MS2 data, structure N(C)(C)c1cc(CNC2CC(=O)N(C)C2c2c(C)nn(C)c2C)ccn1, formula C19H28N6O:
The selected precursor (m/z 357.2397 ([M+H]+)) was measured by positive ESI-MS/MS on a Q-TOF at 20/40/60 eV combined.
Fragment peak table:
High (30-100%): [123.0918 / 247.1558 / 357.2405]
Mid (5-30%): [106.0653 / 120.0685 / 135.0914 / 136.0993 / 147.0910 / 148.0890 / 164.1183 / 174.1029 / 175.1097 / 188.1184 / 191.1055 / 206.1285 / 216.1134 / 222.1477 / 284.1873 / 326.1974]
Collision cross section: 189.8
